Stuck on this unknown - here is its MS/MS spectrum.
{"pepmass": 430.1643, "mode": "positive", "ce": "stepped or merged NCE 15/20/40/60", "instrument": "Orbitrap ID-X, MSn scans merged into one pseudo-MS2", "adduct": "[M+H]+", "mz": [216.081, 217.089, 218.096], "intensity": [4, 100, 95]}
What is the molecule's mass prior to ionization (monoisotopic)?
429.1576
Q: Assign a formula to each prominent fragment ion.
218.096 C16H12N+; 217.089 C16H11N+; 216.081 C16H10N+
Peak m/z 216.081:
C16H10N+
What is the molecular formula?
C26H23NO5
Please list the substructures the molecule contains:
ester, methoxy, benzene ring, pyridine
Proposed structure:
O(C(=O)c1cc(OC)c(OC)c(OC)c1)C(c1ccccc1)c1nccc2ccccc12
